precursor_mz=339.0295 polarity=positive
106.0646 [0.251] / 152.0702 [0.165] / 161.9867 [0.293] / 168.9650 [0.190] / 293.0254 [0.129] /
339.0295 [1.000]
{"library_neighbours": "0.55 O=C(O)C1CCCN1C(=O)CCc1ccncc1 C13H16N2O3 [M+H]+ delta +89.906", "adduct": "[M+H]+", "candidate_formulas": "C14H11F5S2 (0.0 ppm), C13H14Cl2F2N2S (-0.2 ppm), C22H10S2 (-0.5 ppm), C15H12Cl2N2O3 (-0.8 ppm); 63 CHNOPSFCl formulas within 5 ppm", "formula": "C15H12Cl2N2O3", "fragments": "161.9867 C6H6Cl2N+; 152.0702 C8H10NO2+; 106.0646 C7H8N+", "smiles": "O=C(O)Cc1ccc(NC(=O)Nc2ccc(Cl)cc2Cl)cc1", "instrument": "Orbitrap ID-X", "collision_energy": "20% (normalized)"}
